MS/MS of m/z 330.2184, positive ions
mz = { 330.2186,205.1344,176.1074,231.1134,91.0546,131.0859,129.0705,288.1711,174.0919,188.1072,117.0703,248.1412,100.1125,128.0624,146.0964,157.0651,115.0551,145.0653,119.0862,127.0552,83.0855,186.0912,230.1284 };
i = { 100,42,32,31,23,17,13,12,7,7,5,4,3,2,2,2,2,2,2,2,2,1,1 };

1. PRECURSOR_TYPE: [M+H]+
2. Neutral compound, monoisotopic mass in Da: 329.2103
3. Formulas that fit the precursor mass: C16H28FN3O3 (-1.1 ppm), C10H29FN7O2P (+2.1 ppm), C19H27N3O2 (+2.4 ppm); 20 CHNOPSFCl formulas within 10 ppm
4. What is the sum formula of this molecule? C19H27N3O2
5. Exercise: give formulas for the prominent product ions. 231.1134 C13H15N2O2+, 205.1344 C12H17N2O+, 176.1074 C11H14NO+, 131.0859 C10H11+, 91.0546 C7H7+
6. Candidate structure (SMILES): C1(=O)CC(CNC(=O)NC(CC)CC=C)C(c2ccccc2)N1C
7. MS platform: Bruker timsTOF Pro 2
8. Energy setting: stepped 20/40/60 eV
9. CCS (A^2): 180.7
